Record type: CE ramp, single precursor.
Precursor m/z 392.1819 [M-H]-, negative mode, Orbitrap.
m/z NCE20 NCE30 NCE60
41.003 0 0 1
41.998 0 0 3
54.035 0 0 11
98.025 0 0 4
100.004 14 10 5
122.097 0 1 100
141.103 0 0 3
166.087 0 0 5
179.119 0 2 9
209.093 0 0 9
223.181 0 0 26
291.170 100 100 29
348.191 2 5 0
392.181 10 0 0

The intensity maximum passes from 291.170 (C16H23N2O3-) at low energy to 122.097 (C8H12N-) at high energy.
1. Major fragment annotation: 291.170 C16H23N2O3-, 223.181 C13H23N2O-, 122.097 C8H12N-, 100.004 C3H2NO3-, 54.035 C3H4N-
2. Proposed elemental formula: C19H27N3O6
3. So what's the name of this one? Daprodustat
4. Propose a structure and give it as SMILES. O=C(O)CNC(=O)C1C(=O)N(C2CCCCC2)C(=O)N(C2CCCCC2)C1=O
